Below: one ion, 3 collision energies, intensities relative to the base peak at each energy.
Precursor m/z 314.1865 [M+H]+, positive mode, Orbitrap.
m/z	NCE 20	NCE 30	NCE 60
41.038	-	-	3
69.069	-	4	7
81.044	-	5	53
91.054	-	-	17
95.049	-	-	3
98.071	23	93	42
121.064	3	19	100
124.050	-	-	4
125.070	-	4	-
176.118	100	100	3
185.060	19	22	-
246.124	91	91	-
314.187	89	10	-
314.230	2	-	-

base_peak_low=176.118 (C10H14N3+); base_peak_high=121.064 (C8H9O+)
Fragments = 246.124 C13H16N3O2+; 176.118 C10H14N3+; 121.064 C8H9O+; 98.071 C4H8N3+; 91.054 C7H7+; 81.044 C4H5N2+
Formula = C18H23N3O2
Smiles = COc1cccc(CC(=O)Nc2cnn(C3CCCC3)c2C)c1
